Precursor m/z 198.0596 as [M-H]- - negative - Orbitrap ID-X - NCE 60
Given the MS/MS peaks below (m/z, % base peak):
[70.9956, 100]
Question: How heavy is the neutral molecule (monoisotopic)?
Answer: 199.0667
Question: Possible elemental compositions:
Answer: C7H7F2N5 (-0.4 ppm), C9H13NO2S (+0.9 ppm), C6H14FNO3S (-4.9 ppm)
Question: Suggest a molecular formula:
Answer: C9H13NO2S
Question: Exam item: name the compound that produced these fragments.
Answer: 4-methyl-2-(2-methylpropyl)-1,3-thiazole-5-carboxylic acid
Question: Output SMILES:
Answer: CC(C)Cc1nc(C)c(C(=O)O)s1
